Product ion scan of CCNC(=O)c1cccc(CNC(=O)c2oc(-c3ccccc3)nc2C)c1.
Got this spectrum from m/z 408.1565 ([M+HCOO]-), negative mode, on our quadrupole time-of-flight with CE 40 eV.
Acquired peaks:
strong (>30%): 117.0339 [C8H5O-] 203.0828 [C11H11N2O2-]
medium (5-30%): 132.0452 [C8H6NO-] 158.0607 [C10H8NO-] 175.0880 [C10H11N2O-]
weak (<5%): 104.0503 [C7H6N-]
